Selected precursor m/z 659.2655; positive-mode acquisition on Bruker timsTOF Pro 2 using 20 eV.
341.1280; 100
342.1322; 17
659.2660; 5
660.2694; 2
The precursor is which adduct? [2M+Na]+. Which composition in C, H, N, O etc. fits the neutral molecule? C17H19FN2O3.
